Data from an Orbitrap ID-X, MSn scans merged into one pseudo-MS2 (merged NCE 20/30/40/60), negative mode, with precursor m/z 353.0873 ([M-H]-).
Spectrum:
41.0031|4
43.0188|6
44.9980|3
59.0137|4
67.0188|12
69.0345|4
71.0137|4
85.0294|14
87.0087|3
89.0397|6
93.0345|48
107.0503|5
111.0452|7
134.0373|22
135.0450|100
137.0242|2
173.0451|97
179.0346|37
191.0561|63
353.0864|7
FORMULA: C16H18O9
SMILES: C1(O)CC(O)(C(=O)O)CC(O)C1OC(=O)C=Cc1ccc(O)c(O)c1
NAME: Cryptochlorogenic acid
